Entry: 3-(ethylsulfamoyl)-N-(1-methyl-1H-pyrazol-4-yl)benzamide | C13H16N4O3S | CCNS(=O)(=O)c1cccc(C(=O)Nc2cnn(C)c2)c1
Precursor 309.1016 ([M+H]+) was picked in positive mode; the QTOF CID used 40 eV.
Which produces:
strong (>30%): 105.0342 [C7H5O+] 145.0533 168.9964 [C7H5O3S+]
medium (5-30%): 109.0406 [C5H5N2O+] 121.0293 171.0561 [C10H7N2O+] 200.0831 [C11H10N3O+] 212.0387 [C9H10NO3S+]
Collision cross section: 183.6
